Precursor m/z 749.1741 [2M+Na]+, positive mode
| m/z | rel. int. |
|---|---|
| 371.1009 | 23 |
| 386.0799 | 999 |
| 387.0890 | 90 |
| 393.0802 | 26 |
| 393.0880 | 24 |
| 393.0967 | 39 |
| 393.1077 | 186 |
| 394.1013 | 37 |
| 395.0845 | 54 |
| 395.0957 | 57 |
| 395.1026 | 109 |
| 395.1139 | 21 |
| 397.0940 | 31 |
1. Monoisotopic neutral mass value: 363.0918
2. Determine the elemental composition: C18H15F2NO5
3. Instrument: Bruker timsTOF Pro 2
4. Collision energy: 20 eV
